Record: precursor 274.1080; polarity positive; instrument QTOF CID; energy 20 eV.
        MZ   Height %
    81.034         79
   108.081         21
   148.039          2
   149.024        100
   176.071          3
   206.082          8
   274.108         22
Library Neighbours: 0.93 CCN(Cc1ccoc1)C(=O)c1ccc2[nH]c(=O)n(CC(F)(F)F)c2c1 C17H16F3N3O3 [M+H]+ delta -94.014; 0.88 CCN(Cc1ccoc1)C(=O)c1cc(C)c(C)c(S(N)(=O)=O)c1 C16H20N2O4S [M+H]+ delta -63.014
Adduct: [M+H]+
Candidate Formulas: C8H12F5N5 (-2.1 ppm), C15H15NO4 (+2.3 ppm), C7H20ClN5O2S (-7.0 ppm); 24 CHNOPSFCl formulas within 10 ppm
Formula: C15H15NO4
Fragments: 206.082 C11H12NO3+, 149.024 C8H5O3+, 108.081 C7H10N+, 81.034 C5H5O+
Smiles: c1cc(C(=O)O)cc(C(=O)N(CC)Cc2ccoc2)c1
Name: 3-{ethyl[(furan-3-yl)methyl]carbamoyl}benzoic acid
